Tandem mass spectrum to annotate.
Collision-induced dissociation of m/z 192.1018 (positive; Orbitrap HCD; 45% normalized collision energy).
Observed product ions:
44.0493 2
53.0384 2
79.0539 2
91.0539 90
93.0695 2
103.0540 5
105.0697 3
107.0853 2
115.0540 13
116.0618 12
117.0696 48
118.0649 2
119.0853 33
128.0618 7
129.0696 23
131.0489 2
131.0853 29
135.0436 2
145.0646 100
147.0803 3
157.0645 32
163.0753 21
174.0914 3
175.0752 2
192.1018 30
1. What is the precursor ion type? [M+H]+
2. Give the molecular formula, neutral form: C11H13NO2
3. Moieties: carboxylic acid; secondary amine; benzene ring
4. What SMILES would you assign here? O=C(O)c1ccc2c(c1)CCNCC2
